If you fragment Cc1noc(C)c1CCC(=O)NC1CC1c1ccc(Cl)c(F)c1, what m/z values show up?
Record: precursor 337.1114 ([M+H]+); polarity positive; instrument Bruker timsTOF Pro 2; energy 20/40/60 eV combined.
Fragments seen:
BIG PEAKS (above 30% of base peak) | 110.061, 133.046, 134.053, 143.006, 152.071, 169.022, 186.048, 337.113
SMALL PEAKS (below 5%) | 68.050, 82.066, 92.050, 124.076, 150.073, 151.081, 167.006, 295.101
Collision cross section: 184.1
